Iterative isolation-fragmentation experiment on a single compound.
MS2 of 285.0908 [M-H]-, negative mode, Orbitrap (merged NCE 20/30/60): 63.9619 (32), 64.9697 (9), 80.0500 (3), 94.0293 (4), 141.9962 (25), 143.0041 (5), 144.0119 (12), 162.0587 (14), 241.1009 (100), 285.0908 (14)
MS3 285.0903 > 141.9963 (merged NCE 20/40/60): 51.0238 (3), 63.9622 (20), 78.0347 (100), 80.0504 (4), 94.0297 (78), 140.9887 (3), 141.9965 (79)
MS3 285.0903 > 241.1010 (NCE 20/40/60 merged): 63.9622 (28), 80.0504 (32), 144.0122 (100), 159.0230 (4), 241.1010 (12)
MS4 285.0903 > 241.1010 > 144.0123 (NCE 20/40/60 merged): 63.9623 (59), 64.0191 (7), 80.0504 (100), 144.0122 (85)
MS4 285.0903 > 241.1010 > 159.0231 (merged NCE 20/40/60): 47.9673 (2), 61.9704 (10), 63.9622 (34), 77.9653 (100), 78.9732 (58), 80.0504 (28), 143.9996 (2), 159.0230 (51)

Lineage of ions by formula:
C12H17N2O4S- -(C7H13NO2)-> C5H4NO2S-
C12H17N2O4S- -(CO2)-> C11H17N2O2S- -(C6H11N)-> C5H6NO2S-
C12H17N2O4S- -(CO2)-> C11H17N2O2S- -(C6H10)-> C5H7N2O2S-
Which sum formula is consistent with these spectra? C12H18N2O4S. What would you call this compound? 1-METHYL-4-[(3-METHYLPIPERIDIN-1-YL)SULFONYL]-1H-PYRROLE-2-CARBOXYLIC ACID. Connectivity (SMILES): c1c(S(=O)(=O)N2CCCC(C)C2)cc(C(=O)O)n1C.
